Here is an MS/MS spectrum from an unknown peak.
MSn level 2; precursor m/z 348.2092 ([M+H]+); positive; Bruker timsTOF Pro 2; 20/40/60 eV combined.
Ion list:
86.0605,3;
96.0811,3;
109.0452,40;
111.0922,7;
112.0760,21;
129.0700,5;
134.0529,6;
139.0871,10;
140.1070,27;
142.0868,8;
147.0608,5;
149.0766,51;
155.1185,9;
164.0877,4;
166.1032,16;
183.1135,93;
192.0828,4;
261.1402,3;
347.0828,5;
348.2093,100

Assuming [M+H]+, what neutral mass results? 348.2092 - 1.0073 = 347.2019 Da.
With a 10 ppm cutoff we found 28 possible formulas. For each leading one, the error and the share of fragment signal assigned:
C16H27F2N3O3 -0.4 ppm, 67%
C19H26FN3O2 +2.9 ppm, 90%
C16H30FN3O2S -6.8 ppm, 66%
Best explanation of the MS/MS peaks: C19H26FN3O2 (+2.9 ppm, RDBE 8).
What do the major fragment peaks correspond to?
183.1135 C9H15N2O2+, loss of C10H12FN
166.1032 C10H13FN+, loss of C9H14N2O2
155.1185 C8H15N2O+, loss of C11H12FNO
149.0766 C10H10F+, loss of C9H17N3O2
140.1070 C8H14NO+, loss of C11H13FN2O
139.0871 C7H11N2O+, loss of C12H16FNO
112.0760 C6H10NO+, loss of C13H17FN2O
111.0922 C6H11N2+, loss of C13H16FNO2
109.0452 C7H6F+, loss of C12H21N3O2; fluorobenzyl
Product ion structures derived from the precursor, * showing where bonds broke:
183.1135 *C(=O)NCC1(N2CCOCC2)CC1
166.1032 *N1CCCC1c1cccc(F)c1
155.1185 *NCC1(N2CCOCC2)CC1
149.0766 *CCCC(*)c1cccc(F)c1
These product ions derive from O=C(NCC1(N2CCOCC2)CC1)N1CCCC1c1cccc(F)c1, molecular formula C19H26FN3O2.
